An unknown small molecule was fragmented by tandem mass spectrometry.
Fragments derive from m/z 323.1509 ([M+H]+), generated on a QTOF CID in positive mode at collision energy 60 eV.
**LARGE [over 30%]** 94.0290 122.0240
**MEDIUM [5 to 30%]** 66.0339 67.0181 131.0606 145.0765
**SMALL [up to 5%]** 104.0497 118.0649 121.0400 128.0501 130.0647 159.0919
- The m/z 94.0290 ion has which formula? C5H4NO+
- Molecular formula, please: C18H18N4O2
- What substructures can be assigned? amide; phenol; aniline nitrogen; nitrile; benzene ring; pyridine
- Enter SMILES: N#Cc1ccccc1N1CCCN(C(=O)c2cccnc2O)CC1
